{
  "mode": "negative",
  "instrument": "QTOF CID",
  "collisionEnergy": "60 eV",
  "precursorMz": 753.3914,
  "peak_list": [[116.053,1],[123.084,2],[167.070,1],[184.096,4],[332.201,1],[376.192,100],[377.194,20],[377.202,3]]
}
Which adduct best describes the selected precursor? [2M-H]-
Monoisotopic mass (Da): 377.1991
Molecular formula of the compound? C24H27NO3
Enter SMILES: O=C(O)C1CCC(CC(=O)N2Cc3ccccc3CC2c2ccccc2)CC1
What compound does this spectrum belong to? 4-[2-oxo-2-(3-phenyl-1,2,3,4-tetrahydroisoquinolin-2-yl)ethyl]cyclohexane-1-carboxylic acid
